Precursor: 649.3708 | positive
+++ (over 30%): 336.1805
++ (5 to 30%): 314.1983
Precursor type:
[2M+Na]+
Neutral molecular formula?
C17H23N5O
Top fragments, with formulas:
336.1805 C17H23N5NaO+
Instrument:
Bruker timsTOF Pro 2
Energy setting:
20 eV
Collision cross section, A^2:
257.5
